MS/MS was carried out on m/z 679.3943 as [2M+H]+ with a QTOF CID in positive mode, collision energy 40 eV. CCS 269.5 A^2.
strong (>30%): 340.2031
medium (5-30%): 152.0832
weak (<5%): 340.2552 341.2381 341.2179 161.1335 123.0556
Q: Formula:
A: C20H25N3O2
Q: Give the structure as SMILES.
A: CC(C)Cc1ccc(CCC(=O)N2CCc3nc[nH]c(=O)c3C2)cc1
